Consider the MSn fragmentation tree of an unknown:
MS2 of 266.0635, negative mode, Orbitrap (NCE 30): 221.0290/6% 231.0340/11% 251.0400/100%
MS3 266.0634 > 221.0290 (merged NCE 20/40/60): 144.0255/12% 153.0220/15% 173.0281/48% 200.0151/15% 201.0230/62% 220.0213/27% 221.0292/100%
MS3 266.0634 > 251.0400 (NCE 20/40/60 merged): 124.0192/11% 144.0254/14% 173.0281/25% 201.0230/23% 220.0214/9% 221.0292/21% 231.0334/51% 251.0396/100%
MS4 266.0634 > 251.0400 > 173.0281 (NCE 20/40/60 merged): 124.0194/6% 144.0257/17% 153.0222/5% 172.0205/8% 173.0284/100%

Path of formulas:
C13H10F2NO3- -(C2H5O)-> C11H5F2NO2-
C13H10F2NO3- -(CH3)-> C12H7F2NO3- -(C2H3FO2)-> C10H4FNO-
- What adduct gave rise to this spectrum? [M-H]-
- what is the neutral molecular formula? C13H11F2NO3
- 2D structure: COC(=O)c1c[nH]c(-c2ccc(F)cc2F)c1OC
